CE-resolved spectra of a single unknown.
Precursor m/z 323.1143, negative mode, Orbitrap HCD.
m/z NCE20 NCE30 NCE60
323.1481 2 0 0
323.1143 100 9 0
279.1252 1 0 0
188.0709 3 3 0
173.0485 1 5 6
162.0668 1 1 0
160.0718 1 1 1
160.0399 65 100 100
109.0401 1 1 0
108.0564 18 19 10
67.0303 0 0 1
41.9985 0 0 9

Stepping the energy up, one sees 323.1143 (C17H15N4O3-) lose its lead to 160.0399 (C9H6NO2-).
Question: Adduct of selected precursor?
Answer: [M-H]-
Question: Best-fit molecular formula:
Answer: C17H16N4O3
Question: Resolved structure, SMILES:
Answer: Cc1ccc2c(c1)C(=O)N(C(C)C(=O)Nc1ccnc(C)n1)C2=O
